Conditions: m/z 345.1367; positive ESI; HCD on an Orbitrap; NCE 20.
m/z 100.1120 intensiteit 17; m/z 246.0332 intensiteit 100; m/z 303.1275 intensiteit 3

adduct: [M+H]+
neutral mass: 344.1307
candidate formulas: C12H21ClN8S (-1.2 ppm), C17H20N4O2S (-3.7 ppm), C17H26ClO3P (-4.0 ppm), C9H22ClFN8OS (-4.5 ppm), C18H26Cl2O2 (-4.5 ppm); 34 CHNOPSFCl formulas within 5 ppm
formula: C17H20N4O2S
neutral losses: C2H2O (ketene) to 303.1275
smiles: CC(=O)Nc1c(-c2ccccn2)nsc1C(=O)N1CCC(C)CC1
name: N-[5-(4-METHYLPIPERIDINE-1-CARBONYL)-3-(PYRIDIN-2-YL)-1,2-THIAZOL-4-YL]ACETAMIDE
